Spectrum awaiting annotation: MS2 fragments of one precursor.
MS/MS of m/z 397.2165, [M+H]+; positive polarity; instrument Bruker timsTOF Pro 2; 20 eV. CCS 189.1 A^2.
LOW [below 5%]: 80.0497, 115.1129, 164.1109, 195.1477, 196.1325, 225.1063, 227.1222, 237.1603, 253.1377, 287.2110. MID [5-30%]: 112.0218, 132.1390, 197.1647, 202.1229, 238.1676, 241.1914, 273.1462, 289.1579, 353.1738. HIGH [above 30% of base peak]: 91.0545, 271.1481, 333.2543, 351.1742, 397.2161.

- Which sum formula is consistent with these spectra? C20H32N2O4S
- Deduced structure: O=C(NC(COCC)C(C)C)C1CCN(S(=O)(=O)Cc2ccccc2)CC1
